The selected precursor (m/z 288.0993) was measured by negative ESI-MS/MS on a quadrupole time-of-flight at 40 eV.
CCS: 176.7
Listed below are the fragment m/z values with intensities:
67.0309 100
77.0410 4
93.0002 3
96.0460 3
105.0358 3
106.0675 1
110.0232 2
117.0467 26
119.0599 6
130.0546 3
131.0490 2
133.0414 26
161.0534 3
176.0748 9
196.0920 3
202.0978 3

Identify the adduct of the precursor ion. [M-H]-
Assigned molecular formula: C14H15N3O4
Structure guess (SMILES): O=C(O)c1cnn(C2CCCN(C(=O)c3ccco3)C2)c1
